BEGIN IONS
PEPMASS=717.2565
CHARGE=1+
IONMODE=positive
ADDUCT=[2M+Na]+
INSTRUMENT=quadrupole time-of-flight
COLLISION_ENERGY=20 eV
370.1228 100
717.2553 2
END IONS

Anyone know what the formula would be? C19H19F2NO3.
